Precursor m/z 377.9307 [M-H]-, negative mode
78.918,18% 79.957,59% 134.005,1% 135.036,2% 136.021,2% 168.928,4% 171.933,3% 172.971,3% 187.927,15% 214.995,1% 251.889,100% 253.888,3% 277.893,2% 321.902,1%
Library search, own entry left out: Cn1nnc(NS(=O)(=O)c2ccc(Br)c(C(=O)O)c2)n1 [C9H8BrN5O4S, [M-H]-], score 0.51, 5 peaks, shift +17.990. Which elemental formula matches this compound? C9H7BrFN5O4S. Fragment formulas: 168.928 C6H2BrO-, 79.957 O3S-, 78.918 Br-. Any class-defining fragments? 78.918 = bromide. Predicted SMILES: Cn1nnc(NS(=O)(=O)c2cc(Br)cc(C(=O)O)c2F)n1. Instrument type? Bruker timsTOF Pro 2. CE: 60 eV. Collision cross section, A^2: 176.8.
